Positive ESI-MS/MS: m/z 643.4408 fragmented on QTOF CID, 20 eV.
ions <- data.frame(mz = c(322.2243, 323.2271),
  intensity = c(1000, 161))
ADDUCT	[2M+H]+
FORMULA	C16H27N5O2
PRECURSOR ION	C32H55N10O4+
